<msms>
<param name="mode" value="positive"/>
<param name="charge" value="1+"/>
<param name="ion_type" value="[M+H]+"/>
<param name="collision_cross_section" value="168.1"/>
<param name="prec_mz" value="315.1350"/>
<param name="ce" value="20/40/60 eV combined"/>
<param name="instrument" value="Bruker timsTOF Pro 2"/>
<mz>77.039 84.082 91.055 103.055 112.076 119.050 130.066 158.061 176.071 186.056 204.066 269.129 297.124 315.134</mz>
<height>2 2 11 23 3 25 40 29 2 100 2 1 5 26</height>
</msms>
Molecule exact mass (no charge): 314.1267. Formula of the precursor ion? C17H19N2O4+. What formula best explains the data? C17H18N2O4. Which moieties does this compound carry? carboxylic acid; amide; benzene ring; piperidine. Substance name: 1-[5-(4-methylphenyl)-1,3-oxazole-4-carbonyl]piperidine-3-carboxylic acid. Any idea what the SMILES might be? Cc1ccc(-c2ocnc2C(=O)N2CCCC(C(=O)O)C2)cc1.
